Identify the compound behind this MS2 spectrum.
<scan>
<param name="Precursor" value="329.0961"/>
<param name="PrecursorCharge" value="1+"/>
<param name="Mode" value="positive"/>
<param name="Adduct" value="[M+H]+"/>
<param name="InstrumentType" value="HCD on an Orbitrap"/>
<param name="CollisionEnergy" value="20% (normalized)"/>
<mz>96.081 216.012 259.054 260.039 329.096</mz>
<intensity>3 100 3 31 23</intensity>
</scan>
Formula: C14H17FN2O4S
Smiles: CS(=O)(=O)Nc1cc(C(=O)N2CCOCC23CC3)ccc1F
